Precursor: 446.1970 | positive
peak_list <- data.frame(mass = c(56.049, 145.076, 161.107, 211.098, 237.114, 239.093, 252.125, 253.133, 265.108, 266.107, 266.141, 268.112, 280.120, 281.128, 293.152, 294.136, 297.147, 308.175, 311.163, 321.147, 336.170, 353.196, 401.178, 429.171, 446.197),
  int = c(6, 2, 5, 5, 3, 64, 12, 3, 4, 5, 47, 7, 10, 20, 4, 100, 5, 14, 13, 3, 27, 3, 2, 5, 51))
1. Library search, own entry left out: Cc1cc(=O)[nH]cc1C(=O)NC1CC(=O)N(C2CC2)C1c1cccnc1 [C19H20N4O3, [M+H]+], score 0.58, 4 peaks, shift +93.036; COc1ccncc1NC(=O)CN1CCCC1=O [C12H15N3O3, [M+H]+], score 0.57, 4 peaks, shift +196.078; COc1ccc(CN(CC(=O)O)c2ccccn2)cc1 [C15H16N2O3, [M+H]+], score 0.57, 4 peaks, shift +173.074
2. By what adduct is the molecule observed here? [M+H]+
3. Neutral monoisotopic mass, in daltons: 445.1896
4. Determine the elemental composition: C20H27N7O3S
5. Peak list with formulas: 429.171 C20H25N6O3S+, 311.163 C16H19N6O+, 294.136 C16H16N5O+, 280.120 C15H14N5O+, 266.141 C15H16N5+, 252.125 C14H14N5+, 239.093 C13H11N4O+, 56.049 C3H6N+
6. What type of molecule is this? Diazinanes / Piperazines
7. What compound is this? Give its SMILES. CCS(=O)(=O)N1CCN(c2ccc(Nc3ncc(C(N)=O)c(NC4CC4)n3)cc2)CC1
8. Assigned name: Cerdulatinib
9. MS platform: Orbitrap ID-X
10. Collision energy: merged NCE 20/45/60
